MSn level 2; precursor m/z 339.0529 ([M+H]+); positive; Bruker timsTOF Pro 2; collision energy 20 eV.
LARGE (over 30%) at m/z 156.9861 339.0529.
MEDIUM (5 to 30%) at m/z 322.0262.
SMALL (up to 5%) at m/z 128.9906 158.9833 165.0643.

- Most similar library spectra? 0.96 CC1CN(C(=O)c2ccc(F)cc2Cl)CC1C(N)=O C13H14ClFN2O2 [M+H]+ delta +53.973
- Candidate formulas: C13H11ClF4N2O2 (+3.3 ppm), C10H8FN8O3P (+4.5 ppm), C11H7F5N4O3 (+5.3 ppm), C11H16ClFN4OS2 (+5.4 ppm); 118 CHNOPSFCl formulas within 10 ppm
- Elemental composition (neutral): C13H11ClF4N2O2
- RDBE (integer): 7
- What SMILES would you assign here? NC(=O)C1CN(C(=O)c2cc(F)cc(Cl)c2)CC1C(F)(F)F
